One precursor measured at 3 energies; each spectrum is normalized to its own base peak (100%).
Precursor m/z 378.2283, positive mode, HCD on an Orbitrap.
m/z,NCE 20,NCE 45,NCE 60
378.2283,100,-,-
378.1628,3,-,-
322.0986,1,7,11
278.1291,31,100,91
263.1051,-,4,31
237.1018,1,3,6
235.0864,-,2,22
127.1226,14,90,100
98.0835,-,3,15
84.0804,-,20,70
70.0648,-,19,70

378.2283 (C22H28N5O+) rules the low-energy spectrum, and 127.1226 (C7H15N2+) rules the high-energy one.
Which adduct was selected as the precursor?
[M+H]+
Fragment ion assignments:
278.1291 C17H16N3O+, 263.1051 C16H13N3O+, 235.0864 C15H11N2O+, 127.1226 C7H15N2+, 98.0835 C5H10N2+, 84.0804 C5H10N+, 70.0648 C4H8N+
Deduce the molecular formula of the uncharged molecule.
C22H27N5O
Elucidated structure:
COc1ccc(-c2nc(NCCN3CCN(C)CC3)c3ccccc3n2)cc1
